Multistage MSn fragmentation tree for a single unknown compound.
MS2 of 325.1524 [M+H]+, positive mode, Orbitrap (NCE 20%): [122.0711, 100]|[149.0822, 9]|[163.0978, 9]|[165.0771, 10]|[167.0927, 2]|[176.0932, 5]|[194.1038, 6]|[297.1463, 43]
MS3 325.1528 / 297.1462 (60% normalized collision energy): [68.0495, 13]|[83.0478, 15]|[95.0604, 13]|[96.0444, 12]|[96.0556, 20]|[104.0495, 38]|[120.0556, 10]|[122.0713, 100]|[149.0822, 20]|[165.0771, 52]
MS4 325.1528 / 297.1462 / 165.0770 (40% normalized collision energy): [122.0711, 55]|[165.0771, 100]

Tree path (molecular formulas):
C15H17N8O+, minus N2 gives C15H17N6O+, minus C8H8N2 gives C7H9N4O+
formula	C15H16N8O
smiles	O=C(Cn1nnc(-c2ccccc2)n1)NC1CCc2ncnn2C1
